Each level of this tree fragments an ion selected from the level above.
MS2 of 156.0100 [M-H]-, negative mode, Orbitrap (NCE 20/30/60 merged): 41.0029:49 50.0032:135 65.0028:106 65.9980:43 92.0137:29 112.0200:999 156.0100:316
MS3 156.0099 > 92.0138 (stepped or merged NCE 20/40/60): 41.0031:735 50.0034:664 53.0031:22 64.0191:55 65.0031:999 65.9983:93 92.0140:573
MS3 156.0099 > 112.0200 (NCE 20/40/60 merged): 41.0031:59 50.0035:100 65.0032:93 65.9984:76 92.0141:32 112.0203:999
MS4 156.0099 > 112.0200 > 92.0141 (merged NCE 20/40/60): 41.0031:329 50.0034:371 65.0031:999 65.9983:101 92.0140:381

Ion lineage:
C6H3FNO3- -(CHFO2)-> C5H2NO-
C6H3FNO3- -(CO2)-> C5H3FNO- -(FH)-> C5H2NO-
Proposed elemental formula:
C6H4FNO3
Structure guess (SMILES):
O=C(O)c1c[nH]cc(F)c1=O
Q: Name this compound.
5-fluoro-4-hydroxypyridine-3-carboxylic acid
